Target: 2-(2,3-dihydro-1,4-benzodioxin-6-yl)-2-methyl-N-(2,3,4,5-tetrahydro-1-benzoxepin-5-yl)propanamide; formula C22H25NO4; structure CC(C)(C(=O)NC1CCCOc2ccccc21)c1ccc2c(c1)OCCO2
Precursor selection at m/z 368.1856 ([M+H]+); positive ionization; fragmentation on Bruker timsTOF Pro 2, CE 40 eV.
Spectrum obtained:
91.055 : 31
107.050 : 7
119.086 : 15
129.071 : 3
132.058 : 4
137.061 : 2
147.081 : 90
149.060 : 5
177.092 : 100
222.113 : 2
